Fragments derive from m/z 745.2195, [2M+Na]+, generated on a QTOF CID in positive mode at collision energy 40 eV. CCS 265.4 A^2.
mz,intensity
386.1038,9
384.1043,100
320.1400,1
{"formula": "C19H20FNO3S", "rdbe": "10"}
